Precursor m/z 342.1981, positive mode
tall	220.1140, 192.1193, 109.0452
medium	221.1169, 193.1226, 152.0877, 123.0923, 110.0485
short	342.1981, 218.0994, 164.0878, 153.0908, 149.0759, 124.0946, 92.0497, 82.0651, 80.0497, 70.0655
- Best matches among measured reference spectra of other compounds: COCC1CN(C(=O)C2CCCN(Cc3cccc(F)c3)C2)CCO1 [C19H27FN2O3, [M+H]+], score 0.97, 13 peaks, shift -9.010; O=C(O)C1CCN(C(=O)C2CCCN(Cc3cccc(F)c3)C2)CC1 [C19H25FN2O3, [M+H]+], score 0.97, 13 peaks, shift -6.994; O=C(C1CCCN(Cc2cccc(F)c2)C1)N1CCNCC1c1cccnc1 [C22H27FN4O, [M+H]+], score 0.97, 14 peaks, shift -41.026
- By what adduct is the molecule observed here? [M+H]+
- Mass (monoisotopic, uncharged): 341.1903
- Determine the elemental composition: C20H24FN3O
- Ion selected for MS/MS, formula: C20H25FN3O+
- Loss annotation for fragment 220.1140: C7H10N2
- Functional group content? amide, tertiary amine, benzene ring, pyridine, piperidine, aryl fluoride
- Name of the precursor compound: 1-[(3-fluorophenyl)methyl]-N-methyl-N-[(pyridin-2-yl)methyl]piperidine-3-carboxamide
- Deduced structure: CN(Cc1ccccn1)C(=O)C1CCCN(Cc2cccc(F)c2)C1
- Instrument: Bruker timsTOF Pro 2
- Which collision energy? 40 eV
- Collision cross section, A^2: 179.8
